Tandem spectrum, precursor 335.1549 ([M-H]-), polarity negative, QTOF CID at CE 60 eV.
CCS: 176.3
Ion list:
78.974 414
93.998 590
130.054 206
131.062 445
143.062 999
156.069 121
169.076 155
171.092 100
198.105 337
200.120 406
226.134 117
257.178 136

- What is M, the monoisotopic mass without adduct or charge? 336.1620
- The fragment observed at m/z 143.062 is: C9H7N2-
- Molecular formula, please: C16H24N4O2S
- Which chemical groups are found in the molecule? tertiary amine, sulfonamide, benzene ring, piperidine, imidazole
- What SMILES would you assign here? CS(=O)(=O)NCCCN1CCCC(c2nc3ccccc3[nH]2)C1
